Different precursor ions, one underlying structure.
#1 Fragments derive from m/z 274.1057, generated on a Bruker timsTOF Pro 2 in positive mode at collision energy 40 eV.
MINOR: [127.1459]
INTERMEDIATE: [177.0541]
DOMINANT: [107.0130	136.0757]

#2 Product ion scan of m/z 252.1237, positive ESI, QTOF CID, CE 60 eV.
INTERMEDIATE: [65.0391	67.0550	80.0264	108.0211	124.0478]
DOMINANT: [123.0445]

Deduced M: 251.1165 from 274.1057 as [M+Na]+, 251.1164 from 252.1237 as [M+H]+.
formula	C13H17NO4
fragments	from the [M+H]+ precursor, 123.0445 C7H7O2+, 108.0211 C6H4O2+, 80.0264 C5H4O+, 67.0550 C5H7+, 65.0391 C5H5+
smiles	CCc1ccc(C(=O)N2CCCC(C(=O)O)C2)o1
name	1-(5-ethylfuran-2-carbonyl)piperidine-3-carboxylic acid
